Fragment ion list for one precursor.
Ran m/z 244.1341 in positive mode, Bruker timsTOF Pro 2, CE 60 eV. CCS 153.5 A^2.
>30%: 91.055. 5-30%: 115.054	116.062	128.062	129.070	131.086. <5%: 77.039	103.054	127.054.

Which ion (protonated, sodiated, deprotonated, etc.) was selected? [M+H-H2O]+
Chemical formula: C15H19NO3
Q: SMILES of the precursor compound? O=C(NC1(c2ccccc2)CCC1)C1COCCO1
